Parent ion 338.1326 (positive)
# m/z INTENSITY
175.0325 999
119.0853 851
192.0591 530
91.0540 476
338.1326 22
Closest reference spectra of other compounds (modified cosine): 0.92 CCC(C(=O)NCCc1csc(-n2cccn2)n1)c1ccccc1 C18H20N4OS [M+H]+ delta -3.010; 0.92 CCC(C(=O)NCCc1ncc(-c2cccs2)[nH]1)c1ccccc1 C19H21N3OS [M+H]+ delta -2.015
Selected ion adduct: [M+H]+
Uncharged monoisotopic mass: 337.1249
Formulas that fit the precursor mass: C15H22ClF2NO3 (-0.9 ppm), C19H19N3OS (+1.3 ppm), C11H15N9O4 (+1.8 ppm), C9H17F2N9OS (+2.5 ppm), C16H17F2N3O3 (+4.5 ppm); 29 CHNOPSFCl formulas within 5 ppm
Formula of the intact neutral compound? C19H19N3OS
Annotate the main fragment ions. 192.0591 C9H10N3S+; 175.0325 C9H7N2S+; 119.0853 C9H11+; 91.0540 C7H7+
Notable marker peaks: 91.0540 = benzyl/tropylium
Candidate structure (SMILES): CCC(C(=O)NCc1nccnc1-c1cccs1)c1ccccc1
Which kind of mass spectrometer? Orbitrap ID-X
Which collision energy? 30% (normalized)
